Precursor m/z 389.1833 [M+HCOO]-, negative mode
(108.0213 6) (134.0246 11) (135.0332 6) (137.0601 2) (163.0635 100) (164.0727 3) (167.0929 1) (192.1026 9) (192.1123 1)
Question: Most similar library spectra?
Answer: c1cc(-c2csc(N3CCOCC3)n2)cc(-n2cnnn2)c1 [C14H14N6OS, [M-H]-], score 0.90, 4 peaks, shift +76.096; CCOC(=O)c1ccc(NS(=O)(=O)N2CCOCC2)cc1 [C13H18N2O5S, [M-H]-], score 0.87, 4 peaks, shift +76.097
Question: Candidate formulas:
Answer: C9H26FN8O3P (+0.4 ppm), C18H24N4O3 (+0.7 ppm), C11H30ClN6O2P (-1.6 ppm), C12H25N8O2P (+3.7 ppm), C15H28N4O3S (-9.0 ppm); 44 CHNOPSFCl formulas within 10 ppm
Question: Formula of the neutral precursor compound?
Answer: C18H24N4O3
Question: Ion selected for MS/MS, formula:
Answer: C19H25N4O5-
Question: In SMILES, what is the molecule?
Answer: CCOc1ccc2c(c1)C(NC(=O)NCc1cc(C)nn1C)CCO2
Question: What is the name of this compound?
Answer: 3-[(1,3-dimethyl-1H-pyrazol-5-yl)methyl]-1-(6-ethoxy-3,4-dihydro-2H-1-benzopyran-4-yl)urea
Question: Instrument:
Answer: Bruker timsTOF Pro 2
Question: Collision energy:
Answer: 40 eV
Question: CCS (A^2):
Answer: 195.0
